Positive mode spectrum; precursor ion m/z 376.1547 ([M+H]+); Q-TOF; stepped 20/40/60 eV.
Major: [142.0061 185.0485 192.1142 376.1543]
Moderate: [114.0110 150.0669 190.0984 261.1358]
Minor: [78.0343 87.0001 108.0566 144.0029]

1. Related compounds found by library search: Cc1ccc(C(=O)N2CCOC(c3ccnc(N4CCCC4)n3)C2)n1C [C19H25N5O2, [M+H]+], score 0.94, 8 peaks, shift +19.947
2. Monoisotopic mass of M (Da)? 375.1462
3. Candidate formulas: C12H26FN3O7S (-0.3 ppm), C18H22ClN5O2 (+3.3 ppm), C13H27FNO8P (+4.2 ppm), C18H21F4NO3 (+4.4 ppm), C15H28ClF2NO3S (+7.4 ppm); 89 CHNOPSFCl formulas within 10 ppm
4. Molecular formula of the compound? C18H22ClN5O2
5. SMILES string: Cn1cc(Cl)cc1C(=O)N1CCOC(c2ccnc(N3CCCC3)n2)C1
